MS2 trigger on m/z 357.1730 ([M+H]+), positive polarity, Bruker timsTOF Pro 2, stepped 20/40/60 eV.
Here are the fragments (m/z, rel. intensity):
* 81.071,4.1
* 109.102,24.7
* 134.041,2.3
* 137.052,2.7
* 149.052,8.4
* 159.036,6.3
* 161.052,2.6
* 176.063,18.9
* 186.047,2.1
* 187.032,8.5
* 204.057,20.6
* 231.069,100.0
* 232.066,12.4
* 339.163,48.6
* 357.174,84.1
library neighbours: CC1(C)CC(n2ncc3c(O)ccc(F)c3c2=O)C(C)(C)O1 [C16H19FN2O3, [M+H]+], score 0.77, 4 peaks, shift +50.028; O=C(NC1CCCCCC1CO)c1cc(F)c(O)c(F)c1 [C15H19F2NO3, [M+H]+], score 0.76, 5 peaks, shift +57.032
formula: C19H21FN4O2
smiles: CC1CCC(O)(Cn2cnc3c(cnn3-c3ccc(F)cc3)c2=O)CC1
